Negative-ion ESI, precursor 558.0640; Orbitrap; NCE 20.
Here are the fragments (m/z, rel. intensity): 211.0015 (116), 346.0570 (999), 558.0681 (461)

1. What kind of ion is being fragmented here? [M-H]-
2. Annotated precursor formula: C15H22N5O14P2-
3. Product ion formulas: 211.0015 C5H8O7P-
4. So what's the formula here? C15H23N5O14P2
5. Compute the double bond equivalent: 8
6. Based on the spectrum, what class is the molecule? Purine nucleotides / Purine ribonucleotides
7. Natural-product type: Carbohydrates; Nucleosides
8. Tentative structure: Nc1ncnc2c1ncn2C1OC(COP(=O)(O)OP(=O)(O)OCC(O)C(O)C(O)C=O)C(O)C1O
9. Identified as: Adenosine 5'-diphosphoribose
